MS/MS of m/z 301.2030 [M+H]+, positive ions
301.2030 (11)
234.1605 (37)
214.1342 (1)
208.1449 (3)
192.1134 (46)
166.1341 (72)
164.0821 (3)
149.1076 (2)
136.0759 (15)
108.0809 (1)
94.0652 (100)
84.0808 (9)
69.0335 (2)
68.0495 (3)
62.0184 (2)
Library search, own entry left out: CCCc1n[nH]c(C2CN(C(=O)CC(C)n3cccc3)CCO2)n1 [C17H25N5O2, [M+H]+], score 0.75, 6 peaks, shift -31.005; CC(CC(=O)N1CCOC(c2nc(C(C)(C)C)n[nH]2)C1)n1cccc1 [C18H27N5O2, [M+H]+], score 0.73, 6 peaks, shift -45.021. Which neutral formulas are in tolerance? C14H25FN4O2 (-1.4 ppm), C17H24N4O (+2.4 ppm), C15H29N2O2P (-3.1 ppm), C16H29ClN2O (-3.7 ppm), C17H32S2 (+3.9 ppm); 6 CHNOPSFCl formulas within 5 ppm. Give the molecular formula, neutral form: C17H24N4O. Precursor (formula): C17H25N4O+. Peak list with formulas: 234.1605 C13H20N3O+, 208.1449 C11H18N3O+, 192.1134 C10H14N3O+, 166.1341 C9H16N3+, 136.0759 C8H10NO+, 94.0652 C6H8N+, 84.0808 C5H10N+, 68.0495 C4H6N+. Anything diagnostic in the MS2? 84.0808 = tetrahydropyridinium (piperidine type). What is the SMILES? CC(CC(=O)N1CCC(c2ccnn2C)CC1)n1cccc1. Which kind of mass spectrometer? Orbitrap ID-X. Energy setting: NCE 30.
